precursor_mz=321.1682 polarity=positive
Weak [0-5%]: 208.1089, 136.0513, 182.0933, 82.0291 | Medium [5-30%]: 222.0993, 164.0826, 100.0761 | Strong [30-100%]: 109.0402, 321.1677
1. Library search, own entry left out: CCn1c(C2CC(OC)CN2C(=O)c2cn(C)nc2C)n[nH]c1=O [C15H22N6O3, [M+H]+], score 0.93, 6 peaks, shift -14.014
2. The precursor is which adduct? [M+H]+
3. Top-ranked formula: C14H20N6O3
4. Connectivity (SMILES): CCn1c(C2CC(OC)CN2C(=O)c2cnn(C)c2)n[nH]c1=O
5. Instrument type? Bruker timsTOF Pro 2
6. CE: 20/40/60 eV combined
